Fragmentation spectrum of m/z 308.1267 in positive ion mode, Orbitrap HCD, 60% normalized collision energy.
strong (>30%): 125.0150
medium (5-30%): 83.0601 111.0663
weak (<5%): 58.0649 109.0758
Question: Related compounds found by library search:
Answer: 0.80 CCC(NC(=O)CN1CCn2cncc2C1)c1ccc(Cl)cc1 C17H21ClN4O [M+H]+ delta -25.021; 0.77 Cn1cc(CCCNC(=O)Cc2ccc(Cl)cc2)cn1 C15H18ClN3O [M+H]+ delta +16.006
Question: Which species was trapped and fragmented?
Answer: [M+H]+
Question: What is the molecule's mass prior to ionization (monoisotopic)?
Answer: 307.1200
Question: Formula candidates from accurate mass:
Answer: C13H18N5O2P (-1.3 ppm), C14H18ClN5O (-1.8 ppm), C12H22FN3OS2 (+1.9 ppm), C9H18ClF4N5 (+2.4 ppm); 22 CHNOPSFCl formulas within 5 ppm
Question: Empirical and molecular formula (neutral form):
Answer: C14H18ClN5O
Question: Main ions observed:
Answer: 125.0150 C7H6Cl+; 111.0663 C4H7N4+; 58.0649 C3H8N+
Question: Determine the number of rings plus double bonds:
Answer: 8
Question: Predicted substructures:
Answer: amide; benzene ring; aryl chloride
Question: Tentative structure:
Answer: CC(Cc1ccccc1Cl)C(=O)NC(C)(C)c1nn[nH]n1
